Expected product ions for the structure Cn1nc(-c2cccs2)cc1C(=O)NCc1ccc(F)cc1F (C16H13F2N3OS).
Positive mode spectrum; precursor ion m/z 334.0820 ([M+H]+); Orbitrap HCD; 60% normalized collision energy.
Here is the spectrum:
strong (>30%): 127.035
medium (5-30%): 97.010 124.021 132.068 138.037 165.048
weak (<5%): 42.034 80.049 191.027
